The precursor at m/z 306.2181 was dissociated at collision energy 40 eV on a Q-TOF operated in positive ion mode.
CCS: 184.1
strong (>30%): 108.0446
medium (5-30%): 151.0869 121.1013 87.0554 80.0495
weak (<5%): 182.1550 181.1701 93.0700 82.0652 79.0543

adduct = [M+H]+
formula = C17H27N3O2
groups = amide
smiles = Cn1cccc1C(=O)NCCNC(=O)CCC1CCCCC1
name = 3-cyclohexyl-N-{2-[(1-methyl-1H-pyrrol-2-yl)formamido]ethyl}propanamide
